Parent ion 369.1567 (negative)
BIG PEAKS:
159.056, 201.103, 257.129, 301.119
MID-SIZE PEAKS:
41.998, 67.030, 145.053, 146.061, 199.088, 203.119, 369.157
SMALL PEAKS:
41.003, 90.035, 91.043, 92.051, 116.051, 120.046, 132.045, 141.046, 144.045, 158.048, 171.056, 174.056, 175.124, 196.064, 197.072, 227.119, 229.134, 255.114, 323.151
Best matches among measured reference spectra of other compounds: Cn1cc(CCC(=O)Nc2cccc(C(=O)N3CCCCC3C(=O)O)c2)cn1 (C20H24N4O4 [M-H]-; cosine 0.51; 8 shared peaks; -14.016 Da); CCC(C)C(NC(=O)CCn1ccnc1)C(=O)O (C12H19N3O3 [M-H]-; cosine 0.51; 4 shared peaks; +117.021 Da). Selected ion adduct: [M-H]-. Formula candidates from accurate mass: C19H22N4O4 (-0.3 ppm), C12H28ClN6O3P (-2.5 ppm), C14H25F3N4O2S (-2.9 ppm), C18H26O8 (+3.3 ppm), C12H24F6N4S (+3.8 ppm); 39 CHNOPSFCl formulas within 5 ppm. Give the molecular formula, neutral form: C19H22N4O4. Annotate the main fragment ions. 301.119 C16H17N2O4-; 257.129 C15H17N2O2-; 203.119 C12H15N2O-; 201.103 C12H13N2O-; 199.088 C12H11N2O-; 159.056 C9H7N2O-; 67.030 C3H3N2-; 41.998 CNO-. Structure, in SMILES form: O=C(CCn1ccnc1)Nc1cccc(C(=O)N2CCCCC2C(=O)O)c1. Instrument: Orbitrap ID-X, MSn scans merged into one pseudo-MS2. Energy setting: stepped or merged NCE 20/30/40/60.
